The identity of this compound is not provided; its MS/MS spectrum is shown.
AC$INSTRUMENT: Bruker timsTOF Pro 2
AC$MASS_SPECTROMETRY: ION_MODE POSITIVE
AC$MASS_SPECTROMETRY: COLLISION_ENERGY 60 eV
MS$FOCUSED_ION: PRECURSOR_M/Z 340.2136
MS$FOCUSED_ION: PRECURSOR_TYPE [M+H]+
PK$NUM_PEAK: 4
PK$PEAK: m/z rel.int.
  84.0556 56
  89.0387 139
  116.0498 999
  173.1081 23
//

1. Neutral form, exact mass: 339.2059
2. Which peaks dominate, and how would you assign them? 116.0498 C8H6N+, 89.0387 C7H5+, 84.0556 C3H6N3+
3. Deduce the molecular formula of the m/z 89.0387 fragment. C7H5+
4. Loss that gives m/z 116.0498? C11H20N4O
5. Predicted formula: C19H25N5O
6. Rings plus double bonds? 10
7. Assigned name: N-[1-(butan-2-yl)-1H-pyrazol-5-yl]-2-{[(3-cyanophenyl)methyl](methyl)amino}propanamide
8. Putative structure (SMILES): CCC(C)n1nccc1NC(=O)C(C)N(C)Cc1cccc(C#N)c1
